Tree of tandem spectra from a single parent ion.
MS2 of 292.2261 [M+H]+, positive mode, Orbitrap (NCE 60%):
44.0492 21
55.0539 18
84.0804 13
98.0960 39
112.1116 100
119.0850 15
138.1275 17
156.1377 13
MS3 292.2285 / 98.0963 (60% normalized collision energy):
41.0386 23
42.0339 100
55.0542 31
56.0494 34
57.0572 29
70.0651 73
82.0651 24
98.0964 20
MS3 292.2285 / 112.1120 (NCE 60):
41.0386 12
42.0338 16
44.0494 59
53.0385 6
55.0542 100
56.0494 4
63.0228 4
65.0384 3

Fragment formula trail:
C18H30NO2+, minus C12H18O2 gives C6H12N+
C18H30NO2+, minus C11H16O2 gives C7H14N+
What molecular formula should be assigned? C18H29NO2. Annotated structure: Cc1cc(C)c(C)c(OCC(O)CN2CCCCC2C)c1.
